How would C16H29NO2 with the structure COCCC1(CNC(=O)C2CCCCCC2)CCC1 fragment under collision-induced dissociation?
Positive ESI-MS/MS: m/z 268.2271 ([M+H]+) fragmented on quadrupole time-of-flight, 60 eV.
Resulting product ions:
{"peakList": {"67.054": [100.0, "C5H7+"], "77.038": [40.9, "C6H5+"], "79.054": [30.1, "C6H7+"], "80.061": [17.7, "C6H8+"], "91.054": [27.8, "C7H7+"], "93.070": [29.6, "C7H9+"], "95.086": [70.5, "C7H11+"], "97.101": [23.2, "C7H13+"]}}
Ion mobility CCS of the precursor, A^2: 167.2
